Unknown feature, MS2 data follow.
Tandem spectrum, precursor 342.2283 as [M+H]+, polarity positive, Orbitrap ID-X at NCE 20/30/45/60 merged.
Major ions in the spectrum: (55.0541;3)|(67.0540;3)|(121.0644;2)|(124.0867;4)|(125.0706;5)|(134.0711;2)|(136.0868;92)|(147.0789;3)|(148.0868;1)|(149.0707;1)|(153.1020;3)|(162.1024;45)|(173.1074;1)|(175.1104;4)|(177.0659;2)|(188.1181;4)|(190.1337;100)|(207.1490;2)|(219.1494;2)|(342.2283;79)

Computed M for [M+H]+: 342.2283 - 1.0073 = 341.2210
Filtering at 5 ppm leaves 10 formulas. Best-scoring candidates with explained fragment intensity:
C19H27N5O -1.6 ppm, 99%
C11H29ClFN9 -2.4 ppm, 4%
C16H28FN5O2 -4.9 ppm, 98%
On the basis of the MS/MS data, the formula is C19H27N5O (-1.6 ppm; 9 rings and double bonds).
Which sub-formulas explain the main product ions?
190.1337 C11H16N3+, loss of C8H12N2O
188.1181 C11H14N3+, loss of C8H14N2O
175.1104 C10H13N3+, loss of C9H15N2O
162.1024 C9H12N3+, loss of C10H16N2O
136.0868 C7H10N3+, loss of C12H18N2O
124.0867 C6H10N3+, loss of C13H18N2O
67.0540 C5H7+, loss of C14H21N5O
Fragment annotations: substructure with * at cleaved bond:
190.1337 *CC1CCN(c2ncc(CC)cn2)C1
188.1181 *CC1CCN(c2ncc(CC)cn2)C1
175.1104 *C1CCN(c2ncc(CC)cn2)C1
124.0867 *N(*)c1ncc(CC)cn1
The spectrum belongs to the C19H27N5O compound CCc1cnc(N2CCC(COc3ccc(C(C)(C)C)nn3)C2)nc1.
Be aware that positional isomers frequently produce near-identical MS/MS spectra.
